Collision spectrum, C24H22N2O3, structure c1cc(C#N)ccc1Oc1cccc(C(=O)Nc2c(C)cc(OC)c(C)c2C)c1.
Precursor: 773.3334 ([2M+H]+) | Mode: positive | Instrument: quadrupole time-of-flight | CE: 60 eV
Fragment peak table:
s (over 30%): [387.172 [C24H23N2O3+]]
m (5 to 30%): [149.096 [C10H13O+], 222.055 [C14H8NO2+]]
w (up to 5%): [119.087 [C9H11+]]
CCS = 263.3
